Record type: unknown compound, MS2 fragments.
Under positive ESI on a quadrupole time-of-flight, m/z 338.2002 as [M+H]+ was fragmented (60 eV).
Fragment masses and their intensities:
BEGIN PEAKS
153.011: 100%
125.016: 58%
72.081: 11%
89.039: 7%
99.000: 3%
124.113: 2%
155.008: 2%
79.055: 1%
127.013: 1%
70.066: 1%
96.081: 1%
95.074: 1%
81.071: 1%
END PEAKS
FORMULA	C18H28ClN3O
SMILES	C1CC(CNC(=O)c2cccc(C)c2Cl)CCN1CCN(C)C
